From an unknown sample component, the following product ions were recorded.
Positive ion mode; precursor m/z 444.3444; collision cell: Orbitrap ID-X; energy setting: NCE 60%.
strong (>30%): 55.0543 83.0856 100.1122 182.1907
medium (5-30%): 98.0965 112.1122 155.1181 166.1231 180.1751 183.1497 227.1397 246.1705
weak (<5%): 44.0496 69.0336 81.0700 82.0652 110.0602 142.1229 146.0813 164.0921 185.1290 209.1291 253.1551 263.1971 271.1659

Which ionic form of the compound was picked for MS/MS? [M+H]+
Parent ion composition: C23H46N3O5+
What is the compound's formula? C23H45N3O5
Note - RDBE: 3
Compound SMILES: CC(C)(C)NC(=O)N(CCCCCCN1CC(O)C(O)C(O)C1CO)C1CCCCC1
